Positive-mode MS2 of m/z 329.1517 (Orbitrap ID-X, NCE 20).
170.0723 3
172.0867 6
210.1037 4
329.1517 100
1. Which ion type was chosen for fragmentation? [M+H]+
2. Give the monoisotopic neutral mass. 328.1448
3. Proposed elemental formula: C16H17FN6O
4. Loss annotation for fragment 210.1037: C6H5N3
5. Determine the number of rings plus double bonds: 11
6. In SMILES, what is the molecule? Cc1nc(N(C)CC2CN(c3ccc(C#N)cn3)C2)[nH]c(=O)c1F
